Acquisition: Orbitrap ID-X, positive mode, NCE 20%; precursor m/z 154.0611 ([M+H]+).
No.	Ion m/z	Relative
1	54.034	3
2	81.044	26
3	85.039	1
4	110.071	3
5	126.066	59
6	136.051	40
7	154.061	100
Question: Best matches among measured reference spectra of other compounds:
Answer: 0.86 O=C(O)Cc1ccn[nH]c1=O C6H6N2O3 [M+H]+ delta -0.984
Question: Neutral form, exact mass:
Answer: 153.0538
Question: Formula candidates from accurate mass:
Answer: C6H7N3O2 (0.0 ppm)
Question: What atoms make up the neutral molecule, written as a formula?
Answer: C6H7N3O2
Question: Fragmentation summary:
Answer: 136.051 C6H6N3O+; 126.066 C5H8N3O+; 110.071 C5H8N3+; 81.044 C4H5N2+
Question: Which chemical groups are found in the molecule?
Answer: carboxylic acid
Question: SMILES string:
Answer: CNc1cnc(C(=O)O)cn1
